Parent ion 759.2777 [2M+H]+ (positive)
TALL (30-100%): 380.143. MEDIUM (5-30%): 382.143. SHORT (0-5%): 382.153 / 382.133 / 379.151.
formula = C21H21N3O2S
fragments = 380.143 C21H22N3O2S+
instrument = Bruker timsTOF Pro 2
collision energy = 20 eV
ccs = 276.2
